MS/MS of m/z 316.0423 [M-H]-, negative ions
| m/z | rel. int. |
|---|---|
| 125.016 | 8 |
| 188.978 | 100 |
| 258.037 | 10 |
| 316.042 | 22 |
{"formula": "C13H16ClNO4S", "precursor_ion": "C13H15ClNO4S-", "fragments": "258.037 C11H13ClNO2S-; 188.978 C7H6ClO2S-; 125.016 C7H6Cl-", "smiles": "Cc1cc(Cl)ccc1S(=O)(=O)N(CC(=O)O)CC1CC1", "instrument": "Bruker timsTOF Pro 2", "collision_energy": "20 eV", "ccs": "170.0"}
